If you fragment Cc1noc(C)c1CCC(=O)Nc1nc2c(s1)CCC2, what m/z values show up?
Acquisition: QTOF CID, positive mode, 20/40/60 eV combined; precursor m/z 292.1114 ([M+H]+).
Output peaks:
68.050:4[C4H6N+] 82.065:4[C5H8N+] 99.027:8 110.060:8[C6H8NO+] 141.048:100[C6H9N2S+] 143.045:5 292.112:32[C14H18N3O2S+]
Collision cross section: 164.9
